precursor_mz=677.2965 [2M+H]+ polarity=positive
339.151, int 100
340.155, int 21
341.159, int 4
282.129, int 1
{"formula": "C17H20F2N2O3", "rdbe": "8", "instrument": "Bruker timsTOF Pro 2", "collision_energy": "20 eV", "ccs": "244.2"}
